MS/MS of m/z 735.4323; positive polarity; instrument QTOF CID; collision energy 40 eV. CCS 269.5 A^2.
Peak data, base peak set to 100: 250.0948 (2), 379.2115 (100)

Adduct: [2M+Na]+
Formula: C20H28N4O2
Name: 1-[2-(1-benzyl-1H-imidazol-2-yl)ethyl]-3-cyclopropyl-3-(2-hydroxy-2-methylpropyl)urea
Smiles: CC(C)(O)CN(C(=O)NCCc1nccn1Cc1ccccc1)C1CC1
